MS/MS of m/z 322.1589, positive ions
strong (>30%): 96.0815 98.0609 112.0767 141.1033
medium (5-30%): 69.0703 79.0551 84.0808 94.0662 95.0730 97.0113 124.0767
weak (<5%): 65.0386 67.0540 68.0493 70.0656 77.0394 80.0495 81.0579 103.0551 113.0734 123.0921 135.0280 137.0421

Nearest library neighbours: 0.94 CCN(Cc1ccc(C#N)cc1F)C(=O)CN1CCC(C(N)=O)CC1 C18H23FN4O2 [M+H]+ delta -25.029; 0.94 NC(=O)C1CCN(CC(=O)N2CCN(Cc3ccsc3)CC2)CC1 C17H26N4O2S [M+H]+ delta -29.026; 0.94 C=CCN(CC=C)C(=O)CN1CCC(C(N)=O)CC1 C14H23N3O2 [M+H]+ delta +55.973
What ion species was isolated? [M+H]+
Elemental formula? C16H23N3O2S
Fragment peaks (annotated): 141.1033 C7H13N2O+, 124.0767 C7H10NO+, 112.0767 C6H10NO+, 98.0609 C5H8NO+, 96.0815 C6H10N+, 95.0730 C6H9N+, 94.0662 C6H8N+, 84.0808 C5H10N+
Product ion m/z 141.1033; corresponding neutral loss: C9H11NOS
What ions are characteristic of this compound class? 84.0808 = tetrahydropyridinium (piperidine type)
Best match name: 1-{2-oxo-2-[2-(thiophen-3-yl)pyrrolidin-1-yl]ethyl}piperidine-4-carboxamide
Annotation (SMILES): NC(=O)C1CCN(CC(=O)N2CCCC2c2ccsc2)CC1
Instrument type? Bruker timsTOF Pro 2
Which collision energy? 60 eV
Collision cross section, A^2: 176.8
